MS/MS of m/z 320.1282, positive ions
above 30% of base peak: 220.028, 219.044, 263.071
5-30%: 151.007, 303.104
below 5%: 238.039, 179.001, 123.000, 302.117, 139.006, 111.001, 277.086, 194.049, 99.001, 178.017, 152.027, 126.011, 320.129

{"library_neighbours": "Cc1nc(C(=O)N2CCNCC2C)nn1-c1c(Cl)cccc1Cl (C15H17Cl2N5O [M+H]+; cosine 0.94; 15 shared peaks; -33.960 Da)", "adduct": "[M+H]+", "neutral_mass": "319.1200", "formula": "C15H18ClN5O", "fragments": "303.104 C15H16ClN4O+, 263.071 C12H12ClN4O+, 220.028 C10H7ClN3O+, 219.044 C10H8ClN4+", "groups": "amide; secondary amine; benzene ring; piperazine; aryl chloride", "smiles": "O=C(c1nc(C)n(-c2ccccc2Cl)n1)N1CCNCC1C", "instrument": "Bruker timsTOF Pro 2", "collision_energy": "40 eV", "ccs": "173.4"}
